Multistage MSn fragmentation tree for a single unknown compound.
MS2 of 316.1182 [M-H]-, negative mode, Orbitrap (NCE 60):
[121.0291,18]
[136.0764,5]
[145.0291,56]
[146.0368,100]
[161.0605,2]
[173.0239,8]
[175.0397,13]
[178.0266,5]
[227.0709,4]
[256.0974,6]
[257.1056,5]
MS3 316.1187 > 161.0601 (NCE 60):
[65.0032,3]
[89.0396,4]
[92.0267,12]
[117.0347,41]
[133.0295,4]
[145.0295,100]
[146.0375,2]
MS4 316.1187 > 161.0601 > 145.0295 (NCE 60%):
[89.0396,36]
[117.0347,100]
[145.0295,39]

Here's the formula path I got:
C17H18NO5- -(C7H9NO3)-> C10H9O2- -(CH4)-> C9H5O2-
Anyone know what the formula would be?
C17H19NO5
Translate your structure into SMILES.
COc1ccc2c(c1)C=C(C(=O)N1CCC(C(=O)O)CC1)CO2
